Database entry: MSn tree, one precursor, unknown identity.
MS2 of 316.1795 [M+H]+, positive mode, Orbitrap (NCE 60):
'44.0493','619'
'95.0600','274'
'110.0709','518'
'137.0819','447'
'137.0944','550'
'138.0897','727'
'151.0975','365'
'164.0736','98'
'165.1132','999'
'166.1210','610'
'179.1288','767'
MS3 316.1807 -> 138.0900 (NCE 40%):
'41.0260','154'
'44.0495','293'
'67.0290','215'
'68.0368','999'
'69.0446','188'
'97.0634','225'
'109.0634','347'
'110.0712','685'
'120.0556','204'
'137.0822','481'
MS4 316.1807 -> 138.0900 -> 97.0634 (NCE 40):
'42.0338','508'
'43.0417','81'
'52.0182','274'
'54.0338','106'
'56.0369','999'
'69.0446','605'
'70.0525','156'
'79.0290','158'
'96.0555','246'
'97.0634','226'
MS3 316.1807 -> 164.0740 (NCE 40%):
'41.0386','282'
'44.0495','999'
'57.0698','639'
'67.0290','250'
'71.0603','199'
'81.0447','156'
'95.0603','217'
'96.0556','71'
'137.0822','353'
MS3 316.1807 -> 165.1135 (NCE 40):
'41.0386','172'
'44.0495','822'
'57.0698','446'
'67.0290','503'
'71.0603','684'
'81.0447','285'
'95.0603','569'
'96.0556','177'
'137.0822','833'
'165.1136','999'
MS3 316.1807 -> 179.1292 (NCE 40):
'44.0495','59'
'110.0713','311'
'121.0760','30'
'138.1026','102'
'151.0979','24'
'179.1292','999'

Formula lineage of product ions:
C13H26N5O2S+ -(C7H16NO2S)-> C6H10N4+ -(C2H3N)-> C4H7N3+
C13H26N5O2S+ -(C7H12N4)-> C6H14NO2S+
C13H26N5O2S+ -(C5H13NO2S)-> C8H13N4+
C13H26N5O2S+ -(C4H11NO2S)-> C9H15N4+
Based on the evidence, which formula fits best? C13H25N5O2S. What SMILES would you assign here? CCCCS(=O)(=O)NCCNc1cc(NCC)nc(C)n1.
